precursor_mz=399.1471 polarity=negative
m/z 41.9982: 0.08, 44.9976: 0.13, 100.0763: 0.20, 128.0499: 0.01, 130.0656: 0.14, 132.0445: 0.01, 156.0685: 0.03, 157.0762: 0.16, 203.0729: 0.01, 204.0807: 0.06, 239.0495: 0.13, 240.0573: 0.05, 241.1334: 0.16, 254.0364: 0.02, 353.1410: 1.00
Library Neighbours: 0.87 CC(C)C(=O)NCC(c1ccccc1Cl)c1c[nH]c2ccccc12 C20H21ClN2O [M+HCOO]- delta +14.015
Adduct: [M+HCOO]-
Formula: C21H23ClN2O
Class: Indoles and derivatives / Indoles
Smiles: CC(C)CC(=O)NCC(c1ccccc1Cl)c1c[nH]c2ccccc12
Instrument: Orbitrap ID-X, MSn scans merged into one pseudo-MS2
Collision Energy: NCE 15/20/40/60 merged
